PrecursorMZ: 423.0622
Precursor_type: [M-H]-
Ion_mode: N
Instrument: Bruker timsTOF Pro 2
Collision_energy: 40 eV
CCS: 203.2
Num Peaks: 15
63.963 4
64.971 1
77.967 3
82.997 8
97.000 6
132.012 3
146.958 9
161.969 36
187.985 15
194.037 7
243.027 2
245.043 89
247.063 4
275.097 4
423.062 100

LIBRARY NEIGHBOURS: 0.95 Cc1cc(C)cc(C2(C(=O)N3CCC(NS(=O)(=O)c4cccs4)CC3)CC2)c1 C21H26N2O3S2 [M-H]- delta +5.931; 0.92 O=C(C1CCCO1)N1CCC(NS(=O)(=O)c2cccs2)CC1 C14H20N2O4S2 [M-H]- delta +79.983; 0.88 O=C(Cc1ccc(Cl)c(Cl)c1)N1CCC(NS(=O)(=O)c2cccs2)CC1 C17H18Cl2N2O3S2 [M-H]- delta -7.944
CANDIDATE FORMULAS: C17H22Cl2O8 (+0.7 ppm), C17H18ClN4O5P (-2.0 ppm), C19H21ClN2O3S2 (+3.0 ppm), C17H17N2O9P (+5.4 ppm), C13H17F5N2O6S (-7.7 ppm); 307 CHNOPSFCl formulas within 10 ppm
FORMULA: C19H21ClN2O3S2
PRECURSOR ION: C19H20ClN2O3S2-
FRAGMENTS: 187.985 C6H6NO2S2-; 161.969 C4H4NO2S2-; 146.958 C4H3O2S2-
SMILES: O=C(N1CCC(NS(=O)(=O)c2cccs2)CC1)C1(c2ccc(Cl)cc2)CC1
